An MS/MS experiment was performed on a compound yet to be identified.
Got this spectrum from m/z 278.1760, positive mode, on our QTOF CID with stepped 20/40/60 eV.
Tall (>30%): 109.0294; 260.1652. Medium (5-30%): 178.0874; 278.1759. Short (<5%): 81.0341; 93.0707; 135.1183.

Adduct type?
[M+H]+
Elemental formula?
C16H23NO3
Annotated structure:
Cc1cc(C(=O)N2CCCC2C2CCCCC2O)co1
